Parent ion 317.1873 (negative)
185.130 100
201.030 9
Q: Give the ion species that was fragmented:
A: [M-H]-
Q: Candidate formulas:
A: C18H26N2O3 (+0.7 ppm), C16H23FN6 (-7.1 ppm), C18H26F4 (-7.8 ppm), C16H25F3N2O (+8.4 ppm); 17 CHNOPSFCl formulas within 10 ppm
Q: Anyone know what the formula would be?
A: C18H26N2O3
Q: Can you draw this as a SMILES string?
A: N1(C(=O)Cc2ccc(C)cc2)CCCC(N(C)CC(=O)O)CC1
Q: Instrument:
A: Bruker timsTOF Pro 2
Q: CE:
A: 40 eV
Q: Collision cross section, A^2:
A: 199.6
